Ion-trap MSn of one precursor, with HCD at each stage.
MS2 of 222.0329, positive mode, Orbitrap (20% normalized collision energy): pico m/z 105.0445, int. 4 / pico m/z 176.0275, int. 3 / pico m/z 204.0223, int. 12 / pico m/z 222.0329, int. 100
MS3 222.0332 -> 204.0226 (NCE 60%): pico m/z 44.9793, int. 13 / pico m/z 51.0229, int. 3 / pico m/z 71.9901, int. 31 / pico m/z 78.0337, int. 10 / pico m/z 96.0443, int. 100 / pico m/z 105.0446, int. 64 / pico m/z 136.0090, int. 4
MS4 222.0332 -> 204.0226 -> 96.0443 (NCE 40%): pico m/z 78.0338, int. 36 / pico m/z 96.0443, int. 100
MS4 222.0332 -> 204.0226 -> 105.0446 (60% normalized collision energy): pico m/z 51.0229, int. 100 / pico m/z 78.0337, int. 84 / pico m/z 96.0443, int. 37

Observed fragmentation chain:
C9H8N3O2S+ -(H2O)-> C9H6N3OS+
ADDUCT: [M+H]+
FORMULA: C9H7N3O2S
SMILES: O=C(O)c1csc(Nc2ccccn2)n1
